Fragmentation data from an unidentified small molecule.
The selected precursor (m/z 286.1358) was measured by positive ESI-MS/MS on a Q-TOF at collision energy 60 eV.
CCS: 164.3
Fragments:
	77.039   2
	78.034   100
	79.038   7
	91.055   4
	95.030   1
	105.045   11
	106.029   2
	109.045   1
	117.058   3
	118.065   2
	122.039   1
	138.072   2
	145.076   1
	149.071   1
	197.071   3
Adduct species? [M+H]+
What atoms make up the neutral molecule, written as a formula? C16H16FN3O
Output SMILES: O=C(c1ccccn1)N1CCN(c2ccccc2F)CC1
